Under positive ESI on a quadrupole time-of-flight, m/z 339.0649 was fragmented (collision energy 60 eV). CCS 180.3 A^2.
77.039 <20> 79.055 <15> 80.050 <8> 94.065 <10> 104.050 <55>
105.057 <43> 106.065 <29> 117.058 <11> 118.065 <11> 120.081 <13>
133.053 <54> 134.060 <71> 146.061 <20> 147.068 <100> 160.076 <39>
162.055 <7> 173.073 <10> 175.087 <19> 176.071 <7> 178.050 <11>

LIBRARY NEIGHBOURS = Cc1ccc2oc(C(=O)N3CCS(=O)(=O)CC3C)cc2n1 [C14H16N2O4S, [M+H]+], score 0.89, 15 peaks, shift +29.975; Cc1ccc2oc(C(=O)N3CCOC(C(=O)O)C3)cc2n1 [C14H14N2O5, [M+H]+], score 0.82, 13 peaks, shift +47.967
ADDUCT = [M+H]+
CANDIDATE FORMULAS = C14H14N2O6S (+1.1 ppm), C11H15FN2O7S (-2.3 ppm), C9H21Cl2N2O5P (+3.3 ppm), C14H15Cl2F3N2 (+3.5 ppm); 122 CHNOPSFCl formulas within 10 ppm
FORMULA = C14H14N2O6S
PRECURSOR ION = C14H15N2O6S+
FRAGMENTS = 134.060 C8H8NO+; 133.053 C8H7NO+; 106.065 C7H8N+; 105.057 C7H7N+; 104.050 C7H6N+
SMILES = Cc1ccc2oc(C(=O)N3CCS(=O)(=O)CC3C(=O)O)cc2n1
